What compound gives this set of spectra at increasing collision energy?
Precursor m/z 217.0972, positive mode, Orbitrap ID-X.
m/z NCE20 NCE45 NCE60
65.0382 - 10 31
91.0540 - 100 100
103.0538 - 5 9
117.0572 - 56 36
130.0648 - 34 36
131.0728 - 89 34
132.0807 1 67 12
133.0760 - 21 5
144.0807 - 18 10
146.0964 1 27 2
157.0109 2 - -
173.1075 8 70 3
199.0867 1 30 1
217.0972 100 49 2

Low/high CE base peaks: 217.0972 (C12H13N2O2+) / 91.0540 (C7H7+).
1. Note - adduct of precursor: [M+H]+
2. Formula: C12H12N2O2
3. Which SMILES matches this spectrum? Cc1ccccc1-n1ncc(C(=O)O)c1C
